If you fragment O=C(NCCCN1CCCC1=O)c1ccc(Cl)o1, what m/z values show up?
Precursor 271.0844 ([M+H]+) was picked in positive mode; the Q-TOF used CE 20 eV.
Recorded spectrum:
98.0604 = 9
125.1076 = 8
126.0918 = 100
169.0975 = 76
186.0316 = 13
253.0735 = 2
271.0847 = 31
Collision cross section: 159.3
